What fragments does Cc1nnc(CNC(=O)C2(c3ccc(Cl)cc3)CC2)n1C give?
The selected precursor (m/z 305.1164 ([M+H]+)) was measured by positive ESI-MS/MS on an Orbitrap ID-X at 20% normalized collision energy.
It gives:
{110.0713, 0.11}
{151.0309, 0.31}
{179.0260, 0.03}
{305.1166, 1.00}
